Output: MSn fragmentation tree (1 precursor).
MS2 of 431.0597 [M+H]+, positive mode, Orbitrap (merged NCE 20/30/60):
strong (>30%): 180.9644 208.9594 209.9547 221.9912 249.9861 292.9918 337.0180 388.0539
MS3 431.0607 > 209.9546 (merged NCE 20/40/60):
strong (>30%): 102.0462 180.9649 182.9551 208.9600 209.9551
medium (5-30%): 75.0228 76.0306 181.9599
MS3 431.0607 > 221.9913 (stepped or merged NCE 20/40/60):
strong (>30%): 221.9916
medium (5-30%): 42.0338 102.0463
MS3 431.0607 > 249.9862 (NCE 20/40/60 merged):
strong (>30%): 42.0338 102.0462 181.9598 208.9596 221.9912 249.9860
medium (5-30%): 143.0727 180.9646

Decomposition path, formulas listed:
C20H20BrN2O4+ -(C12H15NO3)-> C8H5BrNO+
C20H20BrN2O4+ -(C10H11NO4)-> C10H9BrN+
C20H20BrN2O4+ -(C9H11NO3)-> C11H9BrNO+
1. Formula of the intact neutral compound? C20H19BrN2O4
2. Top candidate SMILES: CC1=C(C(=O)OCCOc2ccccc2)C(c2ccc(Br)cc2)NC(=O)N1
3. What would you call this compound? 2-phenoxyethyl 4-(4-bromophenyl)-6-methyl-2-oxo-1,2,3,4-tetrahydropyrimidine-5-carboxylate
